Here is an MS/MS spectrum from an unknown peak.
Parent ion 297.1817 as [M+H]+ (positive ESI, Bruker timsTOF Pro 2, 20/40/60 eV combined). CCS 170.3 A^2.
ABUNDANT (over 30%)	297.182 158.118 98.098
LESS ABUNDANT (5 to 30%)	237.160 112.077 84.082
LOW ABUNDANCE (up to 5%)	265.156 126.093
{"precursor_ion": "C15H25N2O4+", "formula": "C15H24N2O4", "groups": "ester, amide, lactam, methoxy, piperidine", "smiles": "COC(=O)C1(C)CCCN(C(=O)C2CCCCC(=O)N2)C1"}
